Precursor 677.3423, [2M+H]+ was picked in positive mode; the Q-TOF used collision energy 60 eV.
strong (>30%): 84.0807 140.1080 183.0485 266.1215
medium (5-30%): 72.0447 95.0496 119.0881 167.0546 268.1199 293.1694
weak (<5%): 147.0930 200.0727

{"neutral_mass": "338.1664", "formula": "C17H26N2O3S", "groups": "amide, sulfonamide, benzene ring", "smiles": "CCNC(=O)C1(NS(=O)(=O)c2ccc(C(C)C)cc2)CCCC1"}
